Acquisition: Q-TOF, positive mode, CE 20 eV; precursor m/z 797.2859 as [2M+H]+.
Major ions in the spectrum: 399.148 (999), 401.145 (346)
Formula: C22H23ClN2O3
